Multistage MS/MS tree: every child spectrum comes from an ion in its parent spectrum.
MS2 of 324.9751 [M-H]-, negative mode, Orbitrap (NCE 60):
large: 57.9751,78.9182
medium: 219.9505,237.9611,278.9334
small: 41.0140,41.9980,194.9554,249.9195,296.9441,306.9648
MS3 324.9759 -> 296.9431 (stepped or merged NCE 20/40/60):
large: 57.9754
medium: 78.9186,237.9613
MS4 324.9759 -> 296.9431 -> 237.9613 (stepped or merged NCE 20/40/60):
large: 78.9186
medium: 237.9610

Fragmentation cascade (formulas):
C11H10BrN4OS- -(C2H4)-> C9H6BrN4OS- -(CHNS)-> C8H5BrN3O-
1. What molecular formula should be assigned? C11H11BrN4OS
2. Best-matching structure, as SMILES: CCSc1nc(=O)c(-c2cc(Br)ccc2N)n[nH]1
